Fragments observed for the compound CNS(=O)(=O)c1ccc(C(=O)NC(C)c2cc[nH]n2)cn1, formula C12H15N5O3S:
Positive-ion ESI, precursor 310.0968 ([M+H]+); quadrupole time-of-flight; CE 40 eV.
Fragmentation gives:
68.0501, 4 / 78.0336, 3 <C5H4N+> / 95.0607, 100 <C5H7N2+> / 135.0559, 6 / 139.0498, 3 / 198.0667, 6 <C11H8N3O+>
CCS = 176.7
